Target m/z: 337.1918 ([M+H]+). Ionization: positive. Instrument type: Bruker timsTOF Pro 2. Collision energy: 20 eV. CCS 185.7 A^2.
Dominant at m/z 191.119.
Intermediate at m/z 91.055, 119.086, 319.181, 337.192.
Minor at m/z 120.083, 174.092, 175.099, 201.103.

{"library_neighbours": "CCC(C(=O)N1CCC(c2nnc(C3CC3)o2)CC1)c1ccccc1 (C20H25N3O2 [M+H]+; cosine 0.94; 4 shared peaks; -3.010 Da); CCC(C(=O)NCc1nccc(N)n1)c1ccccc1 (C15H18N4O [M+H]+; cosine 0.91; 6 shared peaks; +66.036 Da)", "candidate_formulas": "C8H23F3N8O3 (0.0 ppm), C21H24N2O2 (+2.2 ppm), C13H25F5N2O2 (+2.7 ppm), C18H28N2O2S (-7.8 ppm); 32 CHNOPSFCl formulas within 10 ppm", "formula": "C21H24N2O2", "groups": "amide, lactam, benzene ring", "smiles": "CCC(C(=O)NC1CCN(Cc2ccccc2)C1=O)c1ccccc1"}
